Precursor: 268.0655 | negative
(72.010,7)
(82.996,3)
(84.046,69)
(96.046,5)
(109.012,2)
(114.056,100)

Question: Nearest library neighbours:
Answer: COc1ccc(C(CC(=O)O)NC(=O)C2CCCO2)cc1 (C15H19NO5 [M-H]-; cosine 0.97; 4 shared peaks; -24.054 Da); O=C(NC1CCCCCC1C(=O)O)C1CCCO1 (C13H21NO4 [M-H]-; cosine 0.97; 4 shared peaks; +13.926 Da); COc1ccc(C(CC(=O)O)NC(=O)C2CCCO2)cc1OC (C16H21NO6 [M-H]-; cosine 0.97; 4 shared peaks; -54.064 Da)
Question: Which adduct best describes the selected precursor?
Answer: [M-H]-
Question: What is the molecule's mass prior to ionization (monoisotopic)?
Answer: 269.0722
Question: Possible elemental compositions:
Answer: C11H13FN3O2P (-0.6 ppm), C12H15NO4S (+2.2 ppm), C9H13F2NO6 (+6.3 ppm), C12H16ClN3S (-9.6 ppm), C16H7N5 (+9.8 ppm); 22 CHNOPSFCl formulas within 10 ppm
Question: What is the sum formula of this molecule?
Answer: C12H15NO4S
Question: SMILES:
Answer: O=C(O)CC(NC(=O)C1CCCO1)c1cccs1
Question: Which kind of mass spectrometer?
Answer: Bruker timsTOF Pro 2
Question: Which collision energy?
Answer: 40 eV
Question: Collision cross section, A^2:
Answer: 161.9
